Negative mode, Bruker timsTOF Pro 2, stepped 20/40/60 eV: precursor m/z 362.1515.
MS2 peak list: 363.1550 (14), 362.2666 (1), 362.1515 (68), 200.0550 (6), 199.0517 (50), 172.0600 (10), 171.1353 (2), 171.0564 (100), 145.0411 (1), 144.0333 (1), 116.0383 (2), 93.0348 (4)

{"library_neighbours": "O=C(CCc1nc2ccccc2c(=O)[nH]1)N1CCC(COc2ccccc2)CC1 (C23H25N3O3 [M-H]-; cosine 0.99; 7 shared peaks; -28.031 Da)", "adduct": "[M-H]-", "neutral_mass": "363.1583", "candidate_formulas": "C21H21N3O3 (+1.3 ppm), C16H30ClN3S2 (+5.0 ppm), C14H18FN9O2 (+5.6 ppm); 71 CHNOPSFCl formulas within 10 ppm", "formula": "C21H21N3O3", "fragments": "199.0517 C11H7N2O2-, 171.0564 C10H7N2O-, 93.0348 C6H5O-", "smiles": "O=C(CCc1nc2ccccc2c(=O)[nH]1)N1CC(COc2ccccc2)C1", "name": "2-{3-oxo-3-[3-(phenoxymethyl)azetidin-1-yl]propyl}-3,4-dihydroquinazolin-4-one"}
